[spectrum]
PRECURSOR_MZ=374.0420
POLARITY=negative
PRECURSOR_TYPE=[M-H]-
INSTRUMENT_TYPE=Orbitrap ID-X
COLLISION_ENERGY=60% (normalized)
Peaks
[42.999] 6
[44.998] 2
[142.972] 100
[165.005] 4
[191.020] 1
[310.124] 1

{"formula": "C19H15ClFNO2S", "smiles": "O=C(O)CC1CCn2c1c(Sc1ccc(Cl)cc1)c1ccc(F)cc12"}
